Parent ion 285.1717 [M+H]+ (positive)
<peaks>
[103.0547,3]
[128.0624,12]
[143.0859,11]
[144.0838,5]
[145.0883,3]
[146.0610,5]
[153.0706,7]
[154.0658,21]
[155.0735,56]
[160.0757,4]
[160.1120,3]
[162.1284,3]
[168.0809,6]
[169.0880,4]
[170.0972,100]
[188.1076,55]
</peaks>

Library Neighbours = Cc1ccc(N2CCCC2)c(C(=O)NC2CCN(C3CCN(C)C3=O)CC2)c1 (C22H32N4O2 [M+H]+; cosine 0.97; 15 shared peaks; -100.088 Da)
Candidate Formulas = C16H20N4O (+2.5 ppm), C14H25N2O2P (-3.3 ppm), C15H25ClN2O (-3.9 ppm), C16H28S2 (+4.2 ppm), C13H26F2O2S (+8.0 ppm); 16 CHNOPSFCl formulas within 10 ppm
Formula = C16H20N4O
Groups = amide; aniline nitrogen; benzene ring; pyrrolidine; pyrazole
Smiles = Cc1ccc(N2CCCC2)c(C(=O)Nc2cc(C)n[nH]2)c1
Name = 5-methyl-N-(3-methyl-1H-pyrazol-5-yl)-2-(pyrrolidin-1-yl)benzamide
Instrument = Bruker timsTOF Pro 2
Collision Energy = 40 eV
Ccs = 171.6
